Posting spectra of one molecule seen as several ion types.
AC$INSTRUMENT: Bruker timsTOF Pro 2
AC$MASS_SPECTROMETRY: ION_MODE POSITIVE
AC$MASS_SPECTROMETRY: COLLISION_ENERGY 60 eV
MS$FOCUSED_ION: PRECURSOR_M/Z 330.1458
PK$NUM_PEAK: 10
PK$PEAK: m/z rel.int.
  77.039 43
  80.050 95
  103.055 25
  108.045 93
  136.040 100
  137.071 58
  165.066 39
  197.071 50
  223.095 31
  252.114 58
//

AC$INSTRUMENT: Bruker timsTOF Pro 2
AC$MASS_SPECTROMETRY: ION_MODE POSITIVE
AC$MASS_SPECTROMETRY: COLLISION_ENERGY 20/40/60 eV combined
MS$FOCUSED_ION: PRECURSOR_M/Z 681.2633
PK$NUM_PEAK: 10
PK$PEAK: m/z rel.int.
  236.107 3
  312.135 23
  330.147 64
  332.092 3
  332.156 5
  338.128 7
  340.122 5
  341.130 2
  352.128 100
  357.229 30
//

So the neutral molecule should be 329.1385 from 330.1458 as [M+H]+; 329.1370 from 681.2633 as [2M+Na]+.
formula: C17H19N3O4
fragments: from the [2M+Na]+ precursor, 352.128 C17H19N3NaO4+; 312.135 C17H18N3O3+
smiles: OC(=O)CCc1ccc(NC(=O)c2c(C)c(C)nn(C)c2=O)cc1
